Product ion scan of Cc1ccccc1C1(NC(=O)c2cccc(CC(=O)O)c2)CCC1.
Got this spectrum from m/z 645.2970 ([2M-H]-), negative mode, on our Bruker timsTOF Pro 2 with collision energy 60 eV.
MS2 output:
TALL (above 30% of base peak) at m/z 250.1252 [C17H16NO-].
MEDIUM (5-30%) at m/z 133.0662 134.0602 [C8H8NO-].
SHORT (below 5%) at m/z 207.0810 [C15H11O-] 232.1120 [C17H14N-].
